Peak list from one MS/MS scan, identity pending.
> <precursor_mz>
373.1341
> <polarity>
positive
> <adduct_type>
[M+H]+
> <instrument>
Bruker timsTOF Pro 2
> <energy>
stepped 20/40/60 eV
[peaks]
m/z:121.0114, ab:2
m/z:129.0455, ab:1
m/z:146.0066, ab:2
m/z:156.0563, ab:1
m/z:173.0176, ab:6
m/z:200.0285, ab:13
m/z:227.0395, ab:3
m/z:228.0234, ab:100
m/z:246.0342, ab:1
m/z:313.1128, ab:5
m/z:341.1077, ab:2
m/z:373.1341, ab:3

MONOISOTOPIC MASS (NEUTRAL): 372.1256. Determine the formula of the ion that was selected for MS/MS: C18H21N4O3S+. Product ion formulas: 313.1128 C16H17N4OS+, 228.0234 C11H6N3OS+, 200.0285 C10H6N3S+. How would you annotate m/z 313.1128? C16H17N4OS+. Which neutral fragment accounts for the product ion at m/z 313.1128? C2H4O2. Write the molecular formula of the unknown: C18H20N4O3S. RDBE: 11. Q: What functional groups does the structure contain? ester, amide, methoxy, thiophene, pyrazole, pyrimidine. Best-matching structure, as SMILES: CCC(CC)(NC(=O)c1cnn2c(-c3cccs3)ccnc12)C(=O)OC.
